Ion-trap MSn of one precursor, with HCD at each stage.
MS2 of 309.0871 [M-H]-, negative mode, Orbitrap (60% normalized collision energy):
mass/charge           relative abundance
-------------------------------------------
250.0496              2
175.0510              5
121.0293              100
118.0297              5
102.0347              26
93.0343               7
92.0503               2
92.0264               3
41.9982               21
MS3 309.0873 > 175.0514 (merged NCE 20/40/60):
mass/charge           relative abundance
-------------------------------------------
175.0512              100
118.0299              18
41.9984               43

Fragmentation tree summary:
C17H13N2O4- -(C8H6O2)-> C9H7N2O2-
formula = C17H14N2O4
class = 1,4-benzodiazepines
smiles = CN1C(=O)c2ccccc2NC(=O)C12OC2c1cccc(O)c1
name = (-)-Cyclopenol
reported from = Penicillium sclerotiorum, Penicillium hirsutum, Penicillium fructigenum and others
